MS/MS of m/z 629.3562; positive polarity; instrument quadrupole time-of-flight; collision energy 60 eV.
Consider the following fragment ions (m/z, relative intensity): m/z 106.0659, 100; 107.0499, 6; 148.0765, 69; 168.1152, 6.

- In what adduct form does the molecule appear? [2M+H]+
- What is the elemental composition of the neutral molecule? C17H22N4O2
- Assigned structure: CC(=O)Nc1ccc(CNc2nnc(C3CCCCC3)o2)cc1
